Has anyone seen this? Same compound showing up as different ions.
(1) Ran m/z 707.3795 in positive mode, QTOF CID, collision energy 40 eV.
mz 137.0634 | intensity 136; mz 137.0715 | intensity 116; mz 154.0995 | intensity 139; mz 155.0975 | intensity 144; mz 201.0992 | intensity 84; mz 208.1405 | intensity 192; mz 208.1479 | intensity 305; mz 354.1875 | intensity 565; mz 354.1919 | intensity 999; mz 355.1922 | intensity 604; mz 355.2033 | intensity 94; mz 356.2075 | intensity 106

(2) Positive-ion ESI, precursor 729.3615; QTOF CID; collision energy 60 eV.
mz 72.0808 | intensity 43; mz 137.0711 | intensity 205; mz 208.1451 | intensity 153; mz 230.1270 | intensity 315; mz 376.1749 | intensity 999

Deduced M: 353.1861 from 707.3795 as [2M+H]+, 353.1861 from 729.3615 as [2M+Na]+.
Elemental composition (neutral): C19H23N5O2. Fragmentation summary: from the [2M+Na]+ precursor, 376.1749 C19H23N5NaO2+; 72.0808 C4H10N+. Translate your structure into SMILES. CC(C)c1cc(-c2nc(C(C)(CC)NC(=O)c3ccccc3)no2)n[nH]1.
